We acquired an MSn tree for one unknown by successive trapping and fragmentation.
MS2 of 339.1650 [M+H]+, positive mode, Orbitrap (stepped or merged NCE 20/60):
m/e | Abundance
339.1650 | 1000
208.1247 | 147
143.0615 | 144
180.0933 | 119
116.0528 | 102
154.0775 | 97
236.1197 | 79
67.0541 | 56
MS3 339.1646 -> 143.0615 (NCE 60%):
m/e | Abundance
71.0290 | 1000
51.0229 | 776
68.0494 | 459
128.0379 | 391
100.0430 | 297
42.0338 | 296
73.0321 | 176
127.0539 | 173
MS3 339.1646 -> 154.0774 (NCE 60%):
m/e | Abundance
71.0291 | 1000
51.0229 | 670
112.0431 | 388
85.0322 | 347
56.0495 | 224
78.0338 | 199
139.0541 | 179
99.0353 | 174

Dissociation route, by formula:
C16H24FN4OS+ -(C9H15NOS)-> C7H9FN3+
- From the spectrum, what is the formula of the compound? C16H23FN4OS
- What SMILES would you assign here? CCc1ncnc(N2CCCC(C(=O)N3CCSCC3)C2)c1F
